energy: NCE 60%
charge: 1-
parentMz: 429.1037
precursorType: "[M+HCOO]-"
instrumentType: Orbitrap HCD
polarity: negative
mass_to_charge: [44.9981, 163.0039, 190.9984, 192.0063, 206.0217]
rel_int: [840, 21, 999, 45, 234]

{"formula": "C17H20O10", "class": "Phenylpropanoids and polyketides > Coumarins and derivatives > Coumarin glycosides", "smiles": "C1(CO)OC(Oc2c(OC)c(OC)cc3ccc(=O)oc23)C(O)C(O)C1O", "name": "6,7-dimethoxy-8-[(2S,3R,4S,5S,6R)-3,4,5-trihydroxy-6-(hydroxymethyl)oxan-2-yl]oxychromen-2-one", "main_family": "Chenopodiaceae"}
